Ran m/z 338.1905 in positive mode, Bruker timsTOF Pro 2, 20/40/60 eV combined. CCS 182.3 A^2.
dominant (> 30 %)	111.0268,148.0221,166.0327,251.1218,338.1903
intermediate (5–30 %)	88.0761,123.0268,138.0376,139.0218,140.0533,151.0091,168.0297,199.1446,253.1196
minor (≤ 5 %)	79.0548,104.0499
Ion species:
[M+H]+
What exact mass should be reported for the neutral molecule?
337.1824
Formula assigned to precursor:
C17H28N3O2S+
Fragment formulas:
251.1218 C13H19N2OS+; 166.0327 C8H8NOS+; 111.0268 C6H7S+
Assignment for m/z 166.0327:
C8H8NOS+
What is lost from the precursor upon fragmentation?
C4H9NO (morpholine) to 251.1218
Predicted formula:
C17H27N3O2S
Compute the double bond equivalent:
6
Functional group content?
tertiary amine, urea, morpholine, thiophene
What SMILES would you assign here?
CCC(C)(CNC(=O)N1CCc2sccc2C1)N1CCOCC1
